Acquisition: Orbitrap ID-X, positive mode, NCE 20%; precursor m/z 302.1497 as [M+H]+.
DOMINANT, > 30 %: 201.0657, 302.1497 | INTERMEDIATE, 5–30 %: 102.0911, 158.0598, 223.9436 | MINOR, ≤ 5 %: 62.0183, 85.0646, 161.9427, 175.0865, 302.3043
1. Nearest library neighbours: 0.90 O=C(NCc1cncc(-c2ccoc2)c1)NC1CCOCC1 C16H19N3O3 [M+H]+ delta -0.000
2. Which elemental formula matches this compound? C16H19N3O3
3. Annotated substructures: urea; pyridine; furan
4. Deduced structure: O=C(NCc1cccnc1-c1ccco1)NC1CCOCC1
